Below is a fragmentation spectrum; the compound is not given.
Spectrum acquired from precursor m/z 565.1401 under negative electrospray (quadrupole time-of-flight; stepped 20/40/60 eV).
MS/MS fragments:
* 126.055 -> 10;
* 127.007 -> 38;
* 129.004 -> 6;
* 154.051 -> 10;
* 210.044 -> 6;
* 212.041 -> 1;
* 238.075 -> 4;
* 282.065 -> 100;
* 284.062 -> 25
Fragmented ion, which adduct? [2M-H]-. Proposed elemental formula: C12H14ClN3O3. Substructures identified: carboxylic acid; amide; tertiary amine; pyridine; pyrrolidine; aryl chloride. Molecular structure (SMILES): C1CC(C(=O)O)N(CC(=O)Nc2ccc(Cl)cn2)C1.
